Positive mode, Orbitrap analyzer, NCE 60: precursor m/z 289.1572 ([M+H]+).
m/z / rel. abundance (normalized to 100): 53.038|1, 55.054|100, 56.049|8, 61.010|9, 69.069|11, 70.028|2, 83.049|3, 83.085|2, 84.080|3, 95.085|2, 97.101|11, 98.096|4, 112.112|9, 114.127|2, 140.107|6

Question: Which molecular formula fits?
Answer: C13H24N2O3S
Question: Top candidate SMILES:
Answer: CSCCC(NC(=O)N1CC(C)CC(C)C1)C(=O)O
